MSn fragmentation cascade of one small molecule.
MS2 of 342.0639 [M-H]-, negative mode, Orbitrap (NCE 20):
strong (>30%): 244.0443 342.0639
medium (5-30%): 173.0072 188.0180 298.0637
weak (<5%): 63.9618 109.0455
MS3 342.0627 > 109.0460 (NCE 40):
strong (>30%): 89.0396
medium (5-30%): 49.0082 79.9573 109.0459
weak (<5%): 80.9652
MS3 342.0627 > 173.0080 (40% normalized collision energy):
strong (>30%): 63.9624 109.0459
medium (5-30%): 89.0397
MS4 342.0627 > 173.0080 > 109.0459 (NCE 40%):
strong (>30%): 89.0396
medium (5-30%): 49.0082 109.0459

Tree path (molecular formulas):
C15H17FNO3S2- -(C8H11NO3S2)-> C7H6F-
C15H17FNO3S2- -(C8H11NOS)-> C7H6FO2S- -(O2S)-> C7H6F-
Give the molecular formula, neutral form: C15H18FNO3S2
Suggested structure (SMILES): CC(O)(CNS(=O)(=O)Cc1cccc(F)c1)Cc1ccsc1
